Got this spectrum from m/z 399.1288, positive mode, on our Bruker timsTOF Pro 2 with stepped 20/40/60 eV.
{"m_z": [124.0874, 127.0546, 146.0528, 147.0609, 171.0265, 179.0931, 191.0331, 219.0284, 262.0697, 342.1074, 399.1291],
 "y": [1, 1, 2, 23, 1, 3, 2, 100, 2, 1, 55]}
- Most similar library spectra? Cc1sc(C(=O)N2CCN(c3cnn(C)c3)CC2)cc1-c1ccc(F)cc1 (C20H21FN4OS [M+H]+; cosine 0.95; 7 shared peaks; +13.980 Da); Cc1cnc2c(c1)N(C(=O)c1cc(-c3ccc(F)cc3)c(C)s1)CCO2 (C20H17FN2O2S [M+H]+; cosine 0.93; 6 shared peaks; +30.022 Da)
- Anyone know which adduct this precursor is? [M+H]+
- Candidate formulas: C20H19FN4O2S (+0.6 ppm), C28H15FN2 (-1.0 ppm), C13H22ClF2N6O2P (+4.2 ppm), C17H20ClF5N2O (+7.8 ppm), C14H20Cl2N10 (-8.6 ppm); 176 CHNOPSFCl formulas within 10 ppm
- What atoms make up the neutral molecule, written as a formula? C20H19FN4O2S
- If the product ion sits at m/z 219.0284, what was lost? C8H12N4O
- Assigned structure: Cc1sc(C(=O)N2CCN(c3cnn(C)c3)C(=O)C2)cc1-c1ccc(F)cc1
